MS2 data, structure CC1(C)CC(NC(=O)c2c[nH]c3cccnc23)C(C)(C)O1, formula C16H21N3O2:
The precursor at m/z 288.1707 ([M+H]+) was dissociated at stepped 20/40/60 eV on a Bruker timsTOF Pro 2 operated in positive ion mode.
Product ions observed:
Abundant | 145.040 [C8H5N2O+]
Less abundant | 109.102 [C8H13+], 117.045 [C7H5N2+], 126.128 [C8H16N+], 162.067 [C8H8N3O+], 163.056, 214.098 [C12H12N3O+], 232.109 [C12H14N3O2+], 270.161 [C16H20N3O+], 288.171 [C16H22N3O2+]
Low abundance | 86.097 [C5H12N+], 90.035 [C6H4N+], 144.056 [C8H6N3+]
Collision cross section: 175.4
